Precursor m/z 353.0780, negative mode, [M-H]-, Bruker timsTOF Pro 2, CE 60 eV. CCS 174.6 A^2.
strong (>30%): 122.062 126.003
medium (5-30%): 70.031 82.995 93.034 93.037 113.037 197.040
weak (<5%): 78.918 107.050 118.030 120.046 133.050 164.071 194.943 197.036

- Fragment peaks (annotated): 120.046 C7H6NO-, 118.030 C7H4NO-, 107.050 C7H7O-, 93.034 C6H5O-, 70.031 C3H4NO-
- Formula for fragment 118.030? C7H4NO-
- Assign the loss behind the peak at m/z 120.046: C9H9F2NO2S
- Assigned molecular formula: C16H16F2N2O3S
- IHD? 9
- Top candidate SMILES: O=C(CCNC(=O)c1ccsc1)NCc1ccccc1OC(F)F
